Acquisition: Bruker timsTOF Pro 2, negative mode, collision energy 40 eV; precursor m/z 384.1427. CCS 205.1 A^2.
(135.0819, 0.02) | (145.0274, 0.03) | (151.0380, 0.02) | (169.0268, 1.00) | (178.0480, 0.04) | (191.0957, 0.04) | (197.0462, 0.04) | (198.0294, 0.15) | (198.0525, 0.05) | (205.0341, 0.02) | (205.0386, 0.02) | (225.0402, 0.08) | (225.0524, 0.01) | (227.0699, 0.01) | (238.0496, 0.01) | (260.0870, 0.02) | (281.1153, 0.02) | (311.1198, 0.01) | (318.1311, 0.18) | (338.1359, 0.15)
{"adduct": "[M+HCOO]-", "formula": "C18H20F3NO2", "fragments": "338.1359 C18H19F3NO2-; 318.1311 C18H18F2NO2-; 198.0525 C10H7F3N-; 197.0462 C10H6F3N-; 169.0268 C9H4F3-", "rdbe": "8", "smiles": "C1CC(C(C)C(=O)NCC#Cc2ccc(C(F)(F)F)cc2)CCO1", "name": "2-(oxan-4-yl)-N-{3-[4-(trifluoromethyl)phenyl]prop-2-yn-1-yl}propanamide"}
